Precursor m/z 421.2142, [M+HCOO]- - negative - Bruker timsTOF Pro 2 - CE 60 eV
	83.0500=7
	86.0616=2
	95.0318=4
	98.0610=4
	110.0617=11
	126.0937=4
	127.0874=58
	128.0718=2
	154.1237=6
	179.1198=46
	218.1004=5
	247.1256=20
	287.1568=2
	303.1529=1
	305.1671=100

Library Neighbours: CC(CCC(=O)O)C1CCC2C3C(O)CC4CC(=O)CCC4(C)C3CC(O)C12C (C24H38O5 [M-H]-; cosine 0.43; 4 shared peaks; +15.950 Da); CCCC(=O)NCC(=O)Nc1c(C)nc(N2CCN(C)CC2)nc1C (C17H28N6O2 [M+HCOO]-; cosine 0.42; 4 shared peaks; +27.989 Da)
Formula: C21H29FN2O3
Fragments: 305.1671 C17H22FN2O2-, 247.1256 C14H16FN2O-, 218.1004 C13H13FNO-, 154.1237 C9H16NO-, 127.0874 C6H11N2O-, 110.0617 C6H8NO-, 98.0610 C5H8NO-, 83.0500 C5H7O-
Groups: amide, benzene ring, piperidine, aryl fluoride
Smiles: C(=O)(NC1(c2ccc(F)cc2)CCOCC1)C1CCCN(C(=O)CCC)C1
